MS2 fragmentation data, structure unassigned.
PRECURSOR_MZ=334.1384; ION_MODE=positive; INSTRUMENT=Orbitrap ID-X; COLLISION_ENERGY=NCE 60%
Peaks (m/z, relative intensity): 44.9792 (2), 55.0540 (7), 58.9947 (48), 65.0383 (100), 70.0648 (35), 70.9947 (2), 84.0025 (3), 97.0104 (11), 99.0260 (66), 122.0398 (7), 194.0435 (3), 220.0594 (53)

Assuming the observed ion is [M+H]+, M is 334.1384 - 1.0073 = 333.1311 Da.
Accurate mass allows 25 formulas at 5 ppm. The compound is C17H20FN3OS (0.0 ppm, 9 rings plus double bonds).
Top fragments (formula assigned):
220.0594 C12H11FNS+, loss of C5H10N2O
70.0648 C4H8N+, loss of C13H13FN2OS; pyrrolinium (proline/pyrrolidine immonium)
65.0383 C5H5+, loss of C12H16FN3OS
55.0540 C4H7+, loss of C13H14FN3OS
Match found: C17H20FN3OS / Cc1nc(-c2ccc(F)cc2)sc1C(C)NC(=O)C1CCCN1
